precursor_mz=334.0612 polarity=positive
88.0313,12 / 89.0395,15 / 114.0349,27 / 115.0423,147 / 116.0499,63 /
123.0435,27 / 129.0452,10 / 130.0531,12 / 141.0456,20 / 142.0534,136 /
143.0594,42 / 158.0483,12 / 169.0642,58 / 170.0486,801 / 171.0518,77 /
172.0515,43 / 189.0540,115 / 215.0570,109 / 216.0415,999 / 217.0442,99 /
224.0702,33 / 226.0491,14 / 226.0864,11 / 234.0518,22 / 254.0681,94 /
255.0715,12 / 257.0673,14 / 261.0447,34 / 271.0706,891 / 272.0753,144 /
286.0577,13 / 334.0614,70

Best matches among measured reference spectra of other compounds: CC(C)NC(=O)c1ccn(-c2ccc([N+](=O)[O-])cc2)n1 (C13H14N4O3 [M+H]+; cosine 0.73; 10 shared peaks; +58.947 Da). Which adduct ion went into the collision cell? [M+H]+. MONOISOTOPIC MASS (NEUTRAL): 333.0532. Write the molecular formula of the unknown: C13H11N5O4S. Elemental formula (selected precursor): C13H12N5O4S+. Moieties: nitro, benzene ring, pyrazole. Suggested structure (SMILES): CS(=O)Cc1noc(-c2ccn(-c3cccc([N+](=O)[O-])c3)n2)n1. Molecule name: 3-(methanesulfinylmethyl)-5-[1-(3-nitrophenyl)-1H-pyrazol-3-yl]-1,2,4-oxadiazole. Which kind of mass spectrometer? Bruker timsTOF Pro 2. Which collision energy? 20/40/60 eV combined. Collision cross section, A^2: 177.8.
